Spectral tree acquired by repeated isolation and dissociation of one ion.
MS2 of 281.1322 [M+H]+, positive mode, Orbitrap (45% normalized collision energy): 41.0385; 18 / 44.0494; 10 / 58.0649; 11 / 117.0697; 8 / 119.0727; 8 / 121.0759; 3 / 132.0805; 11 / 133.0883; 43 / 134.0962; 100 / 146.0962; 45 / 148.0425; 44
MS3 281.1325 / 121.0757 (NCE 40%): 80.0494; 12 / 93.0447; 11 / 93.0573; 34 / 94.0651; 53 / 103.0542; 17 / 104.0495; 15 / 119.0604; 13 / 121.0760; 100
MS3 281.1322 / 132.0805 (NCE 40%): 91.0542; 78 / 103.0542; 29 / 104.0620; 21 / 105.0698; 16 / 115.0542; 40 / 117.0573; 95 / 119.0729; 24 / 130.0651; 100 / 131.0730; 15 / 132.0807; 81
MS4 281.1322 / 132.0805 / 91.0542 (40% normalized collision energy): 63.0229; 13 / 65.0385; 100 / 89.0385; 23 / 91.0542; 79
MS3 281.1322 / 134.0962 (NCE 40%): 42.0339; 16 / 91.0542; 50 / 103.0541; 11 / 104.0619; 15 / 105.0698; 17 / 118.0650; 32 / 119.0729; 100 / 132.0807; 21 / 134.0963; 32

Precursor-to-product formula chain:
C14H21N2O2S+, minus C5H11NO2S gives C9H10N+, minus C2H3N gives C7H7+
C14H21N2O2S+, minus C5H9NO2S gives C9H12N+
{"formula": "C14H20N2O2S", "smiles": "CN1CCN(S(=O)(=O)C2CC2)C(c2ccccc2)C1"}
